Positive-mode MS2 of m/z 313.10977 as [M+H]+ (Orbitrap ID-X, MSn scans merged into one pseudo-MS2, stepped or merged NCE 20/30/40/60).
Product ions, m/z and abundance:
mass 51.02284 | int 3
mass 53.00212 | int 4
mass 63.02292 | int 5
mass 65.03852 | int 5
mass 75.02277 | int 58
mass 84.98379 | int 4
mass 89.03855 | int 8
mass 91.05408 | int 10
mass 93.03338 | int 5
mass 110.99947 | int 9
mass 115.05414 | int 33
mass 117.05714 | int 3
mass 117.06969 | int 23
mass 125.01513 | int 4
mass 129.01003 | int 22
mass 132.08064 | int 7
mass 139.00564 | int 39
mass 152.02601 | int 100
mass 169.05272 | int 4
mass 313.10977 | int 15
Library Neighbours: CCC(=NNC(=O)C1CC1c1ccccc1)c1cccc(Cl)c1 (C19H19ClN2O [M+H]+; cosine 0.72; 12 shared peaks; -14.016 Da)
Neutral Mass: 312.1029
Formula: C18H17ClN2O
Smiles: CC(=NNC(=O)C1CC1c1ccccc1)c1ccccc1Cl
